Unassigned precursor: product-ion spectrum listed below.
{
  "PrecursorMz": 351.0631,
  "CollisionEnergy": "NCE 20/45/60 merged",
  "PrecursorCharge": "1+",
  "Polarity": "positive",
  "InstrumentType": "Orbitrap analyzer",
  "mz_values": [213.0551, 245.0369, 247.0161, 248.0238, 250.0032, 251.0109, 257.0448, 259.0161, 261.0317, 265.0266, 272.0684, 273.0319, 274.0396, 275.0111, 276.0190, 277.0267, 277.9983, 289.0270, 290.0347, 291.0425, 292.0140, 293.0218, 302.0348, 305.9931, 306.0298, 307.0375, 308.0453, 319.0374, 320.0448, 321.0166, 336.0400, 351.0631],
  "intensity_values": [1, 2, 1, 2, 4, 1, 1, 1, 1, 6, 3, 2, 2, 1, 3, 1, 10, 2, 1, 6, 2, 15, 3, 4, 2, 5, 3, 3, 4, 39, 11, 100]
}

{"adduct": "[M+H]+", "neutral_losses": "CH3 (a methyl radical) to 336.0400", "formula": "C17H15ClO6", "smiles": "C1(=O)C=C(C)C2(Oc3c(Cl)c(OC)cc(OC)c3C2=O)C(OC)=C1", "name": "Dehydrogriseofulvin"}
